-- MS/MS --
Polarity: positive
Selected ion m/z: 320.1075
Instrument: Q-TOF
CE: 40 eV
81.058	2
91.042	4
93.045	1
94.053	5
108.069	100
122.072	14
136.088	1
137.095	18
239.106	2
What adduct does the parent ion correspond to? [M+H]+. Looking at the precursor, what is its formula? C15H18N3O3S+. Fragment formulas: 122.072 C6H8N3+, 108.069 C6H8N2+, 94.053 C5H6N2+, 91.042 C6H5N+. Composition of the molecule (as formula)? C15H17N3O3S. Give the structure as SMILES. CN(C)c1cccc(NS(=O)(=O)c2ccc3c(c2)CCO3)n1.
